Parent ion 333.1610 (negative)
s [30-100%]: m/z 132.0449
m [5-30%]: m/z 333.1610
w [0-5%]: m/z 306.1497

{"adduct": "[M-H]-", "neutral_mass": "334.1681", "candidate_formulas": "C21H22N2O2 (+0.4 ppm), C14H22N8S (-1.6 ppm), C8H21F3N8O3 (-1.8 ppm), C9H25F2N6O3P (-3.3 ppm), C19H27O3P (-4.5 ppm); 19 CHNOPSFCl formulas within 5 ppm", "formula": "C21H22N2O2", "fragments": "306.1497 C20H20NO2-, 132.0449 C8H6NO-", "smiles": "N#CCc1ccc(OCc2cccc(NC(=O)C3CCCC3)c2)cc1", "instrument": "Orbitrap ID-X", "collision_energy": "stepped or merged NCE 15/20/60"}
